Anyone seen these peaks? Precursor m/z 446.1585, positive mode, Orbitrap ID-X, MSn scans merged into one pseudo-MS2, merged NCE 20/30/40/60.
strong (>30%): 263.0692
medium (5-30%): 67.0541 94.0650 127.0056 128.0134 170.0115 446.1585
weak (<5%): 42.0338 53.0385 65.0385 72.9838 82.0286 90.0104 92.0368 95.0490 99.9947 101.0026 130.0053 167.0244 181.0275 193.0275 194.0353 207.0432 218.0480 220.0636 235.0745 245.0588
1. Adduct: [M+H]+
2. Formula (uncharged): C21H24ClN5O4
3. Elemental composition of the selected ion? C21H25ClN5O4+
4. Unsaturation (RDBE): 12
5. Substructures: amide, methoxy, benzene ring, pyridine, piperidine, aryl chloride
6. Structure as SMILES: COc1cc(NC(=O)C2CCCN(c3nnc4ccc(Cl)cn34)C2)cc(OC)c1OC
7. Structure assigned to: 1-{6-CHLORO-[1,2,4]TRIAZOLO[4,3-A]PYRIDIN-3-YL}-N-(3,4,5-TRIMETHOXYPHENYL)PIPERIDINE-3-CARBOXAMIDE
